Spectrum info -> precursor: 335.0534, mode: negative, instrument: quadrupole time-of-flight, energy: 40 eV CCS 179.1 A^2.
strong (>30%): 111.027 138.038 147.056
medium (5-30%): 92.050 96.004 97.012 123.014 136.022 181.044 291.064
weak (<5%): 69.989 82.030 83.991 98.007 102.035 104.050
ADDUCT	[M-H]-
NEUTRAL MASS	336.0602
PRECURSOR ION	C15H15N2O3S2-
FRAGMENTS	138.038 C7H8NS-, 111.027 C6H7S-, 97.012 C5H5S-
FORMULA	C15H16N2O3S2
RDBE	9
GROUPS	carboxylic acid; lactam; thiophene; thiazole
SMILES	O=C(O)C1CCC(=O)N(CCc2cccs2)C1c1cscn1
